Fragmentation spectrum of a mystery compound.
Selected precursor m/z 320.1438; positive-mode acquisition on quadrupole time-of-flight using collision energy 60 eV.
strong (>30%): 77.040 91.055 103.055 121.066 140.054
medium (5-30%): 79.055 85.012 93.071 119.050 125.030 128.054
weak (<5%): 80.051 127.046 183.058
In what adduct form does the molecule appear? [M+H]+. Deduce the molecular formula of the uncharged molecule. C16H21N3O2S. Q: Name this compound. 3-[2-(2-ethyl-1,3-thiazol-4-yl)ethyl]-1-(4,5,6,7-tetrahydro-1-benzofuran-4-yl)urea. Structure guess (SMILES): CCc1nc(CCNC(=O)NC2CCCc3occc32)cs1.
